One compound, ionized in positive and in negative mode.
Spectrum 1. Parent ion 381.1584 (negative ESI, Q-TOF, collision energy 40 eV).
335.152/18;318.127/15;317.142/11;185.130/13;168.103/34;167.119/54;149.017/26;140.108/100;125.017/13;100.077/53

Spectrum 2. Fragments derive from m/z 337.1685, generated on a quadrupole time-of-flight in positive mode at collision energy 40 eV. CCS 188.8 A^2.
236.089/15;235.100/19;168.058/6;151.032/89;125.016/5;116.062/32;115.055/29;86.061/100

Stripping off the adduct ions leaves 336.1602 from 381.1584 as [M+HCOO]-; 336.1612 from 337.1685 as [M+H]+.
Question: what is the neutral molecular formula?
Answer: C18H25ClN2O2
Question: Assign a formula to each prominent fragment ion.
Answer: from the [M+HCOO]- precursor, 168.103 C9H14NO2-; 167.119 C9H15N2O-; 149.017 C9H6Cl-; 140.108 C8H14NO-; 100.077 C5H10NO-
Question: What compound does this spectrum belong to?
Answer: N-[2-(2-chlorophenyl)cyclopropyl]-4-(2,2-dimethylpropanamido)butanamide
Question: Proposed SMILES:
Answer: c1ccc(C2CC2NC(=O)CCCNC(=O)C(C)(C)C)c(Cl)c1
